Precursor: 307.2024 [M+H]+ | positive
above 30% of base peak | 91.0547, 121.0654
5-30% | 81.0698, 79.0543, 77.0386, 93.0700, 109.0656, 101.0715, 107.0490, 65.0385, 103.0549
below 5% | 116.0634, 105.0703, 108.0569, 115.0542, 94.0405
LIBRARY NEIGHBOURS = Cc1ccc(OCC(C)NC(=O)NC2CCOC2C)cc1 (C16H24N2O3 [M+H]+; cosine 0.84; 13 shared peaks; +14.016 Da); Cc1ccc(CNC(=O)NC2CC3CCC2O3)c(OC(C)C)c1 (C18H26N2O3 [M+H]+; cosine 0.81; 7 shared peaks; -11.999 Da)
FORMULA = C17H26N2O3
DIAGNOSTIC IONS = 77.0386 = phenyl
GROUPS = alcohol, urea, benzene ring
SMILES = Cc1cccc(OCC(C)NC(=O)NC2CCC(O)CC2)c1
NAME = 1-(4-hydroxycyclohexyl)-3-[1-(3-methylphenoxy)propan-2-yl]urea
INSTRUMENT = Bruker timsTOF Pro 2
COLLISION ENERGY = 60 eV
CCS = 184.1
